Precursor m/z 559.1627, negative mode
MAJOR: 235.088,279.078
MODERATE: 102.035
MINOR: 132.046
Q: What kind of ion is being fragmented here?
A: [2M-H]-
Q: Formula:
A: C16H12N2O3
Q: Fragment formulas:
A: 279.078 C16H11N2O3-; 235.088 C15H11N2O-; 102.035 C7H4N-
Q: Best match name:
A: 2-[3-(3-cyanobenzamido)phenyl]acetic acid
Q: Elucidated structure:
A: N#Cc1cccc(C(=O)Nc2cccc(CC(=O)O)c2)c1
Q: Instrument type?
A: Bruker timsTOF Pro 2
Q: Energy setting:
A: stepped 20/40/60 eV
Q: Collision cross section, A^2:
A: 225.1
